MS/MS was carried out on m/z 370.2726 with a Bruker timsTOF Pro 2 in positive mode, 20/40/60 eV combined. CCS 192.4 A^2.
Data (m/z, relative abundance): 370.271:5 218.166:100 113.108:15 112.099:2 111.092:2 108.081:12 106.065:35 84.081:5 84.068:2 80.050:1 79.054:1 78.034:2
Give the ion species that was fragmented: [M+H]+
Identify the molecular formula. C20H31N7
Record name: 1-[1-(1-cyclohexyl-1H-1,2,3,4-tetrazol-5-yl)ethyl]-4-[1-(pyridin-3-yl)ethyl]piperazine
Molecular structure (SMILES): CC(c1cccnc1)N1CCN(C(C)c2nnnn2C2CCCCC2)CC1
